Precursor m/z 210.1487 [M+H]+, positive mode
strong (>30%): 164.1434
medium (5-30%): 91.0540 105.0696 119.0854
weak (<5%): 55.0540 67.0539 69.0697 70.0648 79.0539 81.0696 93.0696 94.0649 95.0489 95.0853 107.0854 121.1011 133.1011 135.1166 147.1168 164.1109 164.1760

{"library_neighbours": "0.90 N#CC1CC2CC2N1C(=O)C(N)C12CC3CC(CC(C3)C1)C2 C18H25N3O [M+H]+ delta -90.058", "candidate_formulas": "C12H19NO2 (-0.7 ppm), C7H20ClN5 (+3.3 ppm), C5H19N7S (-4.0 ppm)", "formula": "C12H19NO2", "smiles": "NC(C(=O)O)C12CC3CC(CC(C3)C1)C2", "instrument": "Orbitrap ID-X", "collision_energy": "NCE 60"}
